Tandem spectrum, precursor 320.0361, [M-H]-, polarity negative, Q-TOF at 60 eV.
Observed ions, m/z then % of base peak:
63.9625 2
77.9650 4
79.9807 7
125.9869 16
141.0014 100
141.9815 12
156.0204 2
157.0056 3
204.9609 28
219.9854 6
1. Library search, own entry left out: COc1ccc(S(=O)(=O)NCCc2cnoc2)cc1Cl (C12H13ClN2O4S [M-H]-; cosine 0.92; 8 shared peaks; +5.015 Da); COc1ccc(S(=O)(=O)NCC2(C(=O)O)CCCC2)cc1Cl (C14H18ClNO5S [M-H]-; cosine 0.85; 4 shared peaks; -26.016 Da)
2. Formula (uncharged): C12H16ClNO5S
3. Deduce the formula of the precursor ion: C12H15ClNO5S-
4. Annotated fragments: 219.9854 C7H7ClNO3S-, 141.0014 C6H5O2S-, 79.9807 H2NO2S-, 77.9650 NO2S-
5. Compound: (2R)-2-(4-chloro-3-methoxybenzenesulfonamido)-3-methylbutanoic acid
6. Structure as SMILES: COc1cc(S(=O)(=O)NC(C(=O)O)C(C)C)ccc1Cl
